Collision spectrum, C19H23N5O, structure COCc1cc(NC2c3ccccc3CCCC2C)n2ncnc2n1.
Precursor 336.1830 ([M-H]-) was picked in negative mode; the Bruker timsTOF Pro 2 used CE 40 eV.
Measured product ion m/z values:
**abundant (>30%)** 163.0504 [C6H5N5O-], 178.0734 [C7H8N5O-]
**less abundant (5-30%)** 134.0465 [C5H4N5-], 136.0391, 162.0417 [C6H4N5O-]
**low abundance (<5%)** 83.0366, 135.0296, 336.1822 [C19H22N5O-]
CCS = 186.4
